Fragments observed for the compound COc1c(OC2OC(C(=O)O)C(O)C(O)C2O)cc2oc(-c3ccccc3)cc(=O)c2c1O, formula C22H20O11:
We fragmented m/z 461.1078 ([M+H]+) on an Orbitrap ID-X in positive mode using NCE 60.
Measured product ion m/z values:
270.053 / 1.00 "C15H10O5+"; 285.077 / 0.18 "C16H13O5+"; 186.016 / 0.04; 168.005 / 0.02
